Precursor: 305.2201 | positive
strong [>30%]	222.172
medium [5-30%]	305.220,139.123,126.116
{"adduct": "[M+H]+", "formula": "C14H24N8", "smiles": "CC1CN(Cc2ncnn2C)CC(C)N1Cc1ncnn1C", "instrument": "Bruker timsTOF Pro 2", "collision_energy": "20 eV", "ccs": "170.6"}
